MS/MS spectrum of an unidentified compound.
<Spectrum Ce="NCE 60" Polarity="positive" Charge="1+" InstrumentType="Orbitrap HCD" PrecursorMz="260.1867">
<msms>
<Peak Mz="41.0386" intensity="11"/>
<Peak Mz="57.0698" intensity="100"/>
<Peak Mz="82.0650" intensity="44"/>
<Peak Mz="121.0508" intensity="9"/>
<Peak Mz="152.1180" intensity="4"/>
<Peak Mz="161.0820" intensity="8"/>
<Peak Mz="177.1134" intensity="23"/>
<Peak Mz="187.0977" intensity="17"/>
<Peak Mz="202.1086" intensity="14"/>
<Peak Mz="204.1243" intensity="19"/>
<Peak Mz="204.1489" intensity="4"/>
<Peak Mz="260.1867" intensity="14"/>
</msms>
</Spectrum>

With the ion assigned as [M+H]+, the free molecule has mass 260.1867 - 1.0073 = 259.1794.
For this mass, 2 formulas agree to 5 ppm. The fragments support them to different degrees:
C14H21N5 -1.1 ppm, 100%
C13H25NO4 +4.1 ppm, 61%
Only C14H21N5 explains m/z 177.1134, assigning it to C9H13N4+; C13H25NO4 does not.
With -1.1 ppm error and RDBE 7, C14H21N5 fits the fragments better than the alternatives.
Interpreting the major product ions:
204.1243 C10H14N5+, loss of butene (C4H8)
202.1086 C10H12N5+, loss of C4H10
187.0977 C10H11N4+, loss of C4H11N
177.1134 C9H13N4+, loss of C5H9N
82.0650 C5H8N+, loss of C9H14N4
57.0698 C4H9+, loss of C10H13N5; butyl cation
41.0386 C3H5+, loss of C11H17N5
Product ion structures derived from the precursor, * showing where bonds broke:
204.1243 *c1ccc2nnc(C3CCNCC3)n2n1
202.1086 *c1ccc2nnc(C3CCNCC3)n2n1
187.0977 *C(*)c1nnc2ccc(C(C)(C)C)nn12
177.1134 *c1nnc2ccc(C(C)(C)C)nn12
ID: CC(C)(C)c1ccc2nnc(C3CCNCC3)n2n1  FORMULA: C14H21N5
